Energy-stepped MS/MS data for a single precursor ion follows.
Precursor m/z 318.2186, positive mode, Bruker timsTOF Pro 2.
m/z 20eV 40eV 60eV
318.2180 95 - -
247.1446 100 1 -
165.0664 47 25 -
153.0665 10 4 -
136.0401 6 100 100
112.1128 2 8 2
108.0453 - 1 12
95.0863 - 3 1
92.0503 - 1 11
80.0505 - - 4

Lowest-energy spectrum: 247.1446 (C14H19N2O2+) on top. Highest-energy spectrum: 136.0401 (C7H6NO2+) on top.
Anyone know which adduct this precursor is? [M+H]+
Can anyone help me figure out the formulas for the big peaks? 247.1446 C14H19N2O2+; 165.0664 C8H9N2O2+; 153.0665 C7H9N2O2+; 136.0401 C7H6NO2+; 108.0453 C6H6NO+; 92.0503 C6H6N+
Neutral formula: C18H27N3O2
Compound: 3-[4-ethyl-4-(pyrrolidin-1-yl)piperidine-1-carbonyl]-5-methylpyridin-4-ol
Structure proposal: CCC1(N2CCCC2)CCN(C(=O)c2cncc(C)c2O)CC1
